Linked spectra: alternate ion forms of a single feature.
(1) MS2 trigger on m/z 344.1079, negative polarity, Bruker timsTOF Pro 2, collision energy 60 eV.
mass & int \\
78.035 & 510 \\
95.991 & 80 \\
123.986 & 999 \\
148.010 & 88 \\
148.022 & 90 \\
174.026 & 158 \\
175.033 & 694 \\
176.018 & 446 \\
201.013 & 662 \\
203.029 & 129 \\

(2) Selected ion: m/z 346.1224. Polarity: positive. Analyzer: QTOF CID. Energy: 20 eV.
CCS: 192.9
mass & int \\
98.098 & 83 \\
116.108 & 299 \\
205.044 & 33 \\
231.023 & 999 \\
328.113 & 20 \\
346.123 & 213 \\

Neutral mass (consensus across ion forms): 345.1152 from 344.1079 as [M-H]-; 345.1151 from 346.1224 as [M+H]+
1. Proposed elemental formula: C17H19N3O3S
2. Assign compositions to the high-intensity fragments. from the [M-H]- precursor, 201.013 C10H5N2OS-; 176.018 C9H6NOS-; 175.033 C9H7N2S-; 123.986 C5H2NOS-; 78.035 C5H4N-
3. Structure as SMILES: O=C(Nc1ccsc1C(=O)NC1CCCCC1O)c1ccncc1
